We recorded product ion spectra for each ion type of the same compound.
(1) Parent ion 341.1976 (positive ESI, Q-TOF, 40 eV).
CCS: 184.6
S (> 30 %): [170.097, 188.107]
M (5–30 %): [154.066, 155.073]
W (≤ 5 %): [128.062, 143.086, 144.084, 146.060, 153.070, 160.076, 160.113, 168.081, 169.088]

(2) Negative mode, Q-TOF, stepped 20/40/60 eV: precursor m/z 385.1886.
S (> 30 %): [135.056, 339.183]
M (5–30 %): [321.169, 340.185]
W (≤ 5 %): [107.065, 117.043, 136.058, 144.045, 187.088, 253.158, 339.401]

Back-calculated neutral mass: 340.1903 from 341.1976 as [M+H]+; 340.1904 from 385.1886 as [M+HCOO]-.
What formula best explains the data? C19H24N4O2. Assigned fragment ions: from the [M+H]+ precursor, 188.107 C12H14NO+; 170.097 C12H12N+; 155.073 C11H9N+; 154.066 C11H8N+; 143.086 C11H11+. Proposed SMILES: Cc1ccc(N2CCCC2)c(C(=O)NC2CC(O)C2n2cccn2)c1.
